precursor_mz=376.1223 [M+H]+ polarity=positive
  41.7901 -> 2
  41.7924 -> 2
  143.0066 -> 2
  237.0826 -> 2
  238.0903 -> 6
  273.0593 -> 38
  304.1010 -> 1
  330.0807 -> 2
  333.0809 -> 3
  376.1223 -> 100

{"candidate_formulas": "C13H27Cl2N3O3S (0.0 ppm), C19H19ClFN3O2 (+0.1 ppm), C10H22ClN5O8 (-1.8 ppm), C17H24ClFNO3P (-4.3 ppm), C11H25N3O7S2 (+4.3 ppm); 53 CHNOPSFCl formulas within 5 ppm", "formula": "C19H19ClFN3O2", "fragments": "273.0593 C15H11ClFN2+, 238.0903 C15H11FN2+", "rdbe": "11", "smiles": "CCOC(=O)N(C)Cc1nc2ccccc2n1Cc1c(F)cccc1Cl", "instrument": "Orbitrap ID-X", "collision_energy": "NCE 20"}
